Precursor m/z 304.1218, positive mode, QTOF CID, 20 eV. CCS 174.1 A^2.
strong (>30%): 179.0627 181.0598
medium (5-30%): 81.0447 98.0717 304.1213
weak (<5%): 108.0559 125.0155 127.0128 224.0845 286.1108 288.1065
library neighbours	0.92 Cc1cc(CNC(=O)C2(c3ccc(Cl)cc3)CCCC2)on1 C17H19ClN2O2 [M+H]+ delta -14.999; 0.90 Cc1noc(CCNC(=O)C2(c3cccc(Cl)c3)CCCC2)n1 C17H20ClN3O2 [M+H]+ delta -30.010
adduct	[M+H]+
formula	C16H18ClN3O
smiles	O=C(NCc1cc[nH]n1)C1(c2ccc(Cl)cc2)CCCC1
name	1-(4-chlorophenyl)-N-[(1H-pyrazol-3-yl)methyl]cyclopentane-1-carboxamide
